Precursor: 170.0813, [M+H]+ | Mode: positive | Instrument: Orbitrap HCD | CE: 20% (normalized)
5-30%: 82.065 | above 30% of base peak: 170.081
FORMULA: C8H11NO3
GROUPS: carboxylic acid
SMILES: Cc1oc(C(C)C)nc1C(=O)O
